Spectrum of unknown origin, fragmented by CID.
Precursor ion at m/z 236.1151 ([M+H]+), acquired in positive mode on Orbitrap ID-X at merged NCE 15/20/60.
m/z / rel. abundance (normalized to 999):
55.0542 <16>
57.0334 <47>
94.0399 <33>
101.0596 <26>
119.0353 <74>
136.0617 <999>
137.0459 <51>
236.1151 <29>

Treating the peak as [M+H]+ leaves a neutral of 236.1151 - 1.0073 = 235.1078 Da.
The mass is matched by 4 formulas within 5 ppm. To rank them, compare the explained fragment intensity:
C10H13N5O2 +3.8 ppm, 100%
C7H14FN5O3 -1.0 ppm, 7%
C8H18N3O3P -3.2 ppm, 7%
C9H18ClN3O2 -4.0 ppm, 7%
Given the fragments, C10H13N5O2 is the most plausible formula (+3.8 ppm; RDBE 7).
Fragment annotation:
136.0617 C5H6N5+, loss of C5H8O2; protonated adenine
119.0353 C5H3N4+, loss of C5H11NO2
57.0334 C3H5O+, loss of C7H9N5O
Identification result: 2',5'-Dideoxyadenosine (C10H13N5O2) with SMILES CC1OC(n2cnc3c(N)ncnc32)CC1O.
